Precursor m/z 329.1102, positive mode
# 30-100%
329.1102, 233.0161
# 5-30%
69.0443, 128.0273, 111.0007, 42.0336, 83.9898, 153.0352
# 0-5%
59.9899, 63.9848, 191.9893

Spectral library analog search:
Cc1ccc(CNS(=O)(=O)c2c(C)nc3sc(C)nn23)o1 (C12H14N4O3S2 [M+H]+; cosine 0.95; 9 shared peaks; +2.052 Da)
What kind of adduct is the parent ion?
[M+H]+
Anyone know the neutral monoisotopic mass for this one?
328.1028
Deduce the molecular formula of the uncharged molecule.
C13H20N4O2S2
Precursor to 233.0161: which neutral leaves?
C7H12
Best-matching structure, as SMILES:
Cc1nn2c(S(=O)(=O)NC3CCCCCC3)c(C)nc2s1
MS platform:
Orbitrap ID-X
Energy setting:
stepped or merged NCE 20/45/60
